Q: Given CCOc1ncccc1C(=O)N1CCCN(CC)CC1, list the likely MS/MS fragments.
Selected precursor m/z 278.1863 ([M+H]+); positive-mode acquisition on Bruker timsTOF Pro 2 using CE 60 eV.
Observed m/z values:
mz,intensity,formula
66.034,17,C4H4N+
67.018,6,C4H3O+
78.034,13,C5H4N+
80.050,7,C5H6N+
94.029,100,C5H4NO+
104.050,4,C7H6N+
106.029,4,C6H4NO+
122.024,79,C6H4NO2+
124.040,9,C6H6NO2+
150.056,3,C8H8NO2+
Collision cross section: 159.7
